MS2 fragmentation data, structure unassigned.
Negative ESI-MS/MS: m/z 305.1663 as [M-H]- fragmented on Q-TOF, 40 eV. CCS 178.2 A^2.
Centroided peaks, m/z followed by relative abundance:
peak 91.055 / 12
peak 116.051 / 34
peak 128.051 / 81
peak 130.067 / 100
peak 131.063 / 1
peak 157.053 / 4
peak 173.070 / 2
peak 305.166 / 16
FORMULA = C20H22N2O
SMILES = CCC(NC(=O)Cc1c[nH]c2ccccc12)c1ccc(C)cc1
